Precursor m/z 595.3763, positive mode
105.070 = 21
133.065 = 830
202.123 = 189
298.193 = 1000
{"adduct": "[2M+H]+", "formula": "C18H23N3O", "smiles": "Cc1ccc(C(=O)N2CCCC2c2c(C)n[nH]c2C)c(C)c1", "name": "4-[1-(2,4-dimethylbenzoyl)pyrrolidin-2-yl]-3,5-dimethyl-1H-pyrazole", "instrument": "Bruker timsTOF Pro 2", "collision_energy": "stepped 20/40/60 eV", "ccs": "247.7"}
